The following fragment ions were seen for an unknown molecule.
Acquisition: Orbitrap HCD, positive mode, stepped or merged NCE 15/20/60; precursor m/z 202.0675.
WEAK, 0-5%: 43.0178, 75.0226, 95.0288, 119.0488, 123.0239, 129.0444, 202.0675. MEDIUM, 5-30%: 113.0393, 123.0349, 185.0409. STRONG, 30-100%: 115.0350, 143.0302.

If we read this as [M+H]+, the neutral should be 202.0675 - 1.0073 = 201.0602 Da.
Even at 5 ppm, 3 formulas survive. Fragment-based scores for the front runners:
C9H9F2NO2 +0.4 ppm, 93%
C4H10ClF2N5 +4.7 ppm, 49%
C12H11NS -5.0 ppm, 13%
Evidence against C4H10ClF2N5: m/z 115.0350 is matched only by C6H5F2+ from C9H9F2NO2.
The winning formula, C9H9F2NO2, shows a +0.4 ppm deviation and RDBE 5.
Major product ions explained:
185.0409 C9H7F2O2+, loss of ammonia (H3N)
115.0350 C6H5F2+, loss of C3H5NO2
75.0226 C6H3+, loss of C3H7F2NO2
43.0178 C2H3O+, loss of C7H7F2NO
The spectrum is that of (3R)-3-amino-3-(2,4-difluorophenyl)propanoic acid, C9H9F2NO2, SMILES NC(CC(=O)O)c1ccc(F)cc1F.
